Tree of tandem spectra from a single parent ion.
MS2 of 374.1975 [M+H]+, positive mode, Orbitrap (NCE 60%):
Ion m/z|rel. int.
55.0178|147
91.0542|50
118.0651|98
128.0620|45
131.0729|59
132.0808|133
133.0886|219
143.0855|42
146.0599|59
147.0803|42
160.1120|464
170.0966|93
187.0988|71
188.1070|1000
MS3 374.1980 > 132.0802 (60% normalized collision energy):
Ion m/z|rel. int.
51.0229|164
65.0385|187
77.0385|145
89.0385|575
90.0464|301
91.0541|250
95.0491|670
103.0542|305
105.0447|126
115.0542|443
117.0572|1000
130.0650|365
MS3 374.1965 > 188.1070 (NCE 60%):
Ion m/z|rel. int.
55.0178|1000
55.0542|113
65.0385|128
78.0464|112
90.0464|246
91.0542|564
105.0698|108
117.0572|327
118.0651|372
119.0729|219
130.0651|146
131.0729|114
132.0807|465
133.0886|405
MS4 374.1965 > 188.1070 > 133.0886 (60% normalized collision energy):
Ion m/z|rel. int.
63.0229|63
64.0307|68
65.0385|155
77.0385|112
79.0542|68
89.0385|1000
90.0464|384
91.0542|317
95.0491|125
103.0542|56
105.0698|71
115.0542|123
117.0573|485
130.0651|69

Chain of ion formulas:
C22H24N5O+ -(C13H14N4O)-> C9H10N+
C22H24N5O+ -(C10H10N4)-> C12H14NO+ -(C3H3O)-> C9H11N+
formula: C22H23N5O
smiles: Cc1nc(NCc2cccc(N3CCCCC3=O)c2)cc(-c2ccccn2)n1
